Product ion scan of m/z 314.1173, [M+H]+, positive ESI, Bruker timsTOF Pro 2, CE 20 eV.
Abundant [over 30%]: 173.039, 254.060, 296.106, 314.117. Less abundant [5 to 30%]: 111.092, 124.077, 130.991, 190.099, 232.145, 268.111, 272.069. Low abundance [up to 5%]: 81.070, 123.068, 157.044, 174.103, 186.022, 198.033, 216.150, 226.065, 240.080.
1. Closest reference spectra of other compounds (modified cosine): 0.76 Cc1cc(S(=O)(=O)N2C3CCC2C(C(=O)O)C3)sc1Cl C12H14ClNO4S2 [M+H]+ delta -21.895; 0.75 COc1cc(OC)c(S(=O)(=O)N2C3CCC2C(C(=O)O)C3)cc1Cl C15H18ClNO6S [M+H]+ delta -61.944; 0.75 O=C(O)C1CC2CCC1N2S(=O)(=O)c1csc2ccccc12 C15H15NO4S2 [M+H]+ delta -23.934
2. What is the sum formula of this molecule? C13H19N3O4S
3. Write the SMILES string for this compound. CC(C)n1cc(S(=O)(=O)N2C3CCC2C(C(=O)O)C3)cn1
